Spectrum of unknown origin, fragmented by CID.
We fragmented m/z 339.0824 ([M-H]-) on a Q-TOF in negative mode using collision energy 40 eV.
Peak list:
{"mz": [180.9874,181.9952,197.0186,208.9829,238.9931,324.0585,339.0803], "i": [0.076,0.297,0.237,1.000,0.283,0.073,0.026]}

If [M-H]- is correct, the neutral compound is 339.0824 + 1.0073 = 340.0897 Da.
95 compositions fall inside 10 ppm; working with C15H17FN2O4S (+1.1 ppm; RDBE 8).
The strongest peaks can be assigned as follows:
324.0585 C14H13FN2O4S-, loss of a methyl radical (CH3)
238.9931 C9H4FN2O3S-, loss of C6H12O
208.9829 C8H2FN2O2S-, loss of C7H14O2
197.0186 C8H6FN2OS-, loss of C7H10O3
180.9874 C7H2FN2OS-, loss of C8H14O3
Fragmentation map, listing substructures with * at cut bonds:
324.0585 *Oc1cc(F)cc2sc(NC(=O)COCC3CCOC3)nc12
238.9931 *OCC(=O)Nc1nc2c(O*)cc(F)cc2s1
208.9829 *Oc1cc(F)cc2sc(NC(*)=O)nc12
197.0186 *Nc1nc2c(OC)cc(F)cc2s1
Our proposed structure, COc1cc(F)cc2sc(NC(=O)COCC3CCOC3)nc12, matches the formula C15H17FN2O4S.
Similar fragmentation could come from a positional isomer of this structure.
